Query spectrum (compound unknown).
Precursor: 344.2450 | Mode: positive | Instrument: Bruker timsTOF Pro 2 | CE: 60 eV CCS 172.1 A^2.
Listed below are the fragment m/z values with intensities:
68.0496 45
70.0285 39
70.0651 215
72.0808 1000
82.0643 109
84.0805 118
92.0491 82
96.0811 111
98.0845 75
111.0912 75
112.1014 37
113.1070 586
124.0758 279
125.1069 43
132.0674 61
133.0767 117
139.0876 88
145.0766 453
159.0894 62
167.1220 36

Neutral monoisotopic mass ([M+H]+): 344.2450 - 1.0073 = 343.2377 Da
Tolerance 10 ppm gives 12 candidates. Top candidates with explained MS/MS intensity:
C19H29N5O +1.5 ppm, 98%
C16H30FN5O2 -1.8 ppm, 97%
C17H34N3O2P -3.3 ppm, 96%
C18H34ClN3O -3.8 ppm, 92%
Tied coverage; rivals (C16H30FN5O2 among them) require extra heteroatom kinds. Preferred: C19H29N5O, +1.5 ppm, RDBE 8.
Fragments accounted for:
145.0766 C9H9N2+, loss of C10H21N3O
124.0758 C7H10NO+, loss of C12H20N4
113.1070 C6H13N2+, loss of C13H17N3O
72.0808 C4H10N+, loss of C15H20N4O
70.0651 C4H8N+, loss of C15H22N4O
Explained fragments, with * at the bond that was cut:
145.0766 *Cn1c(C)nc2ccccc21
72.0808 *CCN(C)C
70.0651 *CCN(C)C
The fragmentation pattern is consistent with Cc1nc2ccccc2n1CCC(=O)N1CCN(CCN(C)C)CC1, formula C19H29N5O.
